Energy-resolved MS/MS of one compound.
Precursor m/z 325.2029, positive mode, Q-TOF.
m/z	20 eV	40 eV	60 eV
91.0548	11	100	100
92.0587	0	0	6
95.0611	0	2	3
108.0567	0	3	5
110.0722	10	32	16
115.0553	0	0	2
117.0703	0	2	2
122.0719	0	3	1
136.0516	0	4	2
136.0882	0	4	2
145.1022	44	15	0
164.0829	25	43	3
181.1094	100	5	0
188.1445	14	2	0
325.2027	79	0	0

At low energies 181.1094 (C8H13N4O+) dominates the spectrum; 91.0548 (C7H7+) does so at high energies.
{"adduct": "[M+H]+", "formula": "C19H24N4O", "smiles": "Cn1cc(N2CCC(NC3CCCC3c3ccccc3)C2=O)cn1", "name": "1-(1-methyl-1H-pyrazol-4-yl)-3-[(2-phenylcyclopentyl)amino]pyrrolidin-2-one"}
